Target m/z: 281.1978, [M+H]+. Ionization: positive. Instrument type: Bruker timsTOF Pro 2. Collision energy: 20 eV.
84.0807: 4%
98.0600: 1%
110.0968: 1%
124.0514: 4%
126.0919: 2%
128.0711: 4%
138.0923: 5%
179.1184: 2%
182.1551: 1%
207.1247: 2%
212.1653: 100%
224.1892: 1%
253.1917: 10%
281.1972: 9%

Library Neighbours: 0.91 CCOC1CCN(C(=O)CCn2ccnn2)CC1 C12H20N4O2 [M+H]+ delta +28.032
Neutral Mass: 280.1899
Formula: C14H24N4O2
Fragments: 212.1653 C12H22NO2+, 138.0923 C8H12NO+, 124.0514 C5H6N3O+
Rdbe: 5
Groups: amide, piperidine
Smiles: C1CN(C(=O)CCn2ccnn2)CCC1OCC(C)C
